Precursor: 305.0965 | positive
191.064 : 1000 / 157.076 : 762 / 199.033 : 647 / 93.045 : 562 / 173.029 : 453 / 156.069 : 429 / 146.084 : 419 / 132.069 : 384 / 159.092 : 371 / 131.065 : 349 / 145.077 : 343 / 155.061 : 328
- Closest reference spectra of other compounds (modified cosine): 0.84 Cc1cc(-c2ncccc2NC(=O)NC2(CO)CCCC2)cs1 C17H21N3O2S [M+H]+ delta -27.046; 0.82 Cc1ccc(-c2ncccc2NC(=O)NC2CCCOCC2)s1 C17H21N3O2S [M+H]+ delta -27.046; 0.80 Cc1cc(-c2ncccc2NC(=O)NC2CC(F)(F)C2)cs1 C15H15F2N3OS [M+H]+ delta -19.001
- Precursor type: [M+H]+
- Determine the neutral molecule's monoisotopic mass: 304.0882
- Formulas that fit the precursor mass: C20H13FO2 (-2.4 ppm), C15H16N2O3S (+3.5 ppm), C16H9FN6 (+6.4 ppm), C8H17FN2O9 (-8.5 ppm); 62 CHNOPSFCl formulas within 10 ppm
- MolecularFormula: C15H16N2O3S
- RDBE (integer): 9
- Predicted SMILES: c1cnc(-c2csc(C)c2)c(NC(=O)CCC(=O)OC)c1
- MS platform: Bruker timsTOF Pro 2
- Energy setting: 60 eV
- Collision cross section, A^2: 168.6
